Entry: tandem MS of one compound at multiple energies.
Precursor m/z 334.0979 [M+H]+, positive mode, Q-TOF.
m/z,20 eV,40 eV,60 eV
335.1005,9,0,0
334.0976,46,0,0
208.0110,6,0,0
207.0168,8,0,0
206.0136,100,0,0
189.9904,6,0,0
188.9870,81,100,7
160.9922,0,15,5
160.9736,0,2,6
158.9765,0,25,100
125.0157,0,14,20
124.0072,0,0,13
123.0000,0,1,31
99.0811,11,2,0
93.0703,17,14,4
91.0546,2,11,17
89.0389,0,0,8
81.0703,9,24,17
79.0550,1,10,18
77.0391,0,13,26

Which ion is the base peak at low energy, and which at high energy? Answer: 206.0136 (C8H10Cl2NO+) and 158.9765 (C7H5Cl2+), respectively.
{"fragments": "206.0136 C8H10Cl2NO+, 188.9870 C8H7Cl2O+, 160.9922 C7H7Cl2+, 158.9765 C7H5Cl2+, 125.0157 C7H6Cl+, 123.0000 C7H4Cl+, 99.0811 C6H11O+, 93.0703 C7H9+", "formula": "C15H21Cl2NO3", "smiles": "COc1c(Cl)cc(Cl)cc1CNC1(CCO)CCOCC1"}
